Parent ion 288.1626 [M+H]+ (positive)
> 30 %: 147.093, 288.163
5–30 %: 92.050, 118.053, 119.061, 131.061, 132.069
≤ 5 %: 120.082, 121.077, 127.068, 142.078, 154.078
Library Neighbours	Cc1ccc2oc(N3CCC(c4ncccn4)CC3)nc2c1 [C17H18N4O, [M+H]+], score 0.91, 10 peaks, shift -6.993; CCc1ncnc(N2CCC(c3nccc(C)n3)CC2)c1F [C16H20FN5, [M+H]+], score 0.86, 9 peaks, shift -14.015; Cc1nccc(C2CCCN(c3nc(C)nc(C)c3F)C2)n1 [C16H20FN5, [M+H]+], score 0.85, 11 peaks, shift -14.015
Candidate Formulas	C14H25NO3S (-0.7 ppm), C15H18FN5 (+2.4 ppm), C11H23F2NO5 (+3.1 ppm), C10H24F2N3O2P (-7.3 ppm), C12H24F3NOS (+7.8 ppm); 13 CHNOPSFCl formulas within 10 ppm
Formula	C15H18FN5
Precursor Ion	C15H19FN5+
Fragments	147.093 C9H11N2+; 142.078 C6H9FN3+; 131.061 C8H7N2+; 119.061 C7H7N2+; 92.050 C6H6N+
Groups	piperidine, pyrimidine, aryl fluoride
Smiles	c1(N2CCC(c3ccncn3)CC2)nc(C)nc(C)c1F
Instrument	Bruker timsTOF Pro 2
Collision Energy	stepped 20/40/60 eV
Ccs	168.6
